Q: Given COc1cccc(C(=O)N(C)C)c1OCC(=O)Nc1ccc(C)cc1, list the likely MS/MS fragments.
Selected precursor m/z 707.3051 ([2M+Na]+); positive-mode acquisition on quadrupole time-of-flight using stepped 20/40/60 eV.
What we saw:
[216.0638, 2] [320.0901, 5] [365.1483, 100]
